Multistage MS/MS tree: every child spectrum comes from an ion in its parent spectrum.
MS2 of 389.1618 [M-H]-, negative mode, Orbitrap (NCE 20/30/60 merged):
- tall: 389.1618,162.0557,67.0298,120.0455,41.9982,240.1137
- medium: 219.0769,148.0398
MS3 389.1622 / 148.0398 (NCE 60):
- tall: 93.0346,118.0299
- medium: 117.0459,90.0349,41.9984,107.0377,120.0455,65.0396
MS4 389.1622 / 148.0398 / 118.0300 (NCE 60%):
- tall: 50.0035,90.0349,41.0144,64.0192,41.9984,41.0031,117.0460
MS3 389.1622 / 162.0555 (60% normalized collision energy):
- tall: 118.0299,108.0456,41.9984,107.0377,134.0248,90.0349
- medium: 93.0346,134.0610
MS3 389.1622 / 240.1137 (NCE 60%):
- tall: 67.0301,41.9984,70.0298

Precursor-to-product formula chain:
C22H21N4O3-, minus C14H15N3O gives C8H6NO2-, minus CH2O gives C7H4NO-
C22H21N4O3-, minus C13H13N3O gives C9H8NO2-
formula: C22H22N4O3
smiles: c12ccccc1N(CC(=O)NCc1ccccc1Cn1ccnc1)C(=O)C(C)O2
